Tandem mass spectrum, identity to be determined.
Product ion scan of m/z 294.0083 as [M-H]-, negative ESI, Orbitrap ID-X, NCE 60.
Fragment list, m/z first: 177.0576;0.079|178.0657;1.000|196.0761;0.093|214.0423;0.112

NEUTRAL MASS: 295.0167
PRECURSOR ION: C14H10Cl2NO2-
FRAGMENTS: 214.0423 C13H9ClN-, 196.0761 C13H10NO-, 178.0657 C13H8N-
FORMULA: C14H11Cl2NO2
RDBE: 9
CLASS: Benzenoids > Benzene and substituted derivatives > Halobenzenes
GROUPS: carboxylic acid; aniline nitrogen; benzene ring; aryl chloride
SMILES: O=C(O)Cc1ccccc1Nc1c(Cl)cccc1Cl
NAME: diclofenac
